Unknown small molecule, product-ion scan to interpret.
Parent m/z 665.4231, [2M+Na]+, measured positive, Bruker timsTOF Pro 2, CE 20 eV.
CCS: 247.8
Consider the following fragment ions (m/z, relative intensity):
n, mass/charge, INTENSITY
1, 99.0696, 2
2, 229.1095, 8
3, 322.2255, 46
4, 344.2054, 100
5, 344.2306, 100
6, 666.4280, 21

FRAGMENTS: 344.2054 C16H27N5NaO2+, 229.1095 C12H13N4O+
FORMULA: C16H27N5O2
RDBE: 6
GROUPS: alcohol, urea, pyrrolidine
SMILES: CC(C)c1nnc2n1CC(NC(=O)N1CCCC1CCO)CC2
NAME: 2-(2-hydroxyethyl)-N-[3-(propan-2-yl)-5H,6H,7H,8H-[1,2,4]triazolo[4,3-a]pyridin-6-yl]pyrrolidine-1-carboxamide
